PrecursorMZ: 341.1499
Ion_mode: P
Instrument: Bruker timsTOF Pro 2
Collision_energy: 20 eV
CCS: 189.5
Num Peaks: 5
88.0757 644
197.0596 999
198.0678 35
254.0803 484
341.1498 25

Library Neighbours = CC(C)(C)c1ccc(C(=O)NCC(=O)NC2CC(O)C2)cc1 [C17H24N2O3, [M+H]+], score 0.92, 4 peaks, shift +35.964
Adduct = [M+H]+
Neutral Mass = 340.1423
Formula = C19H20N2O4
Neutral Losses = C4H9NO (morpholine) to 254.0803
Name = N-[2-(morpholin-4-yl)-2-oxoethyl]-4-phenoxybenzamide
Smiles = O=C(NCC(=O)N1CCOCC1)c1ccc(Oc2ccccc2)cc1
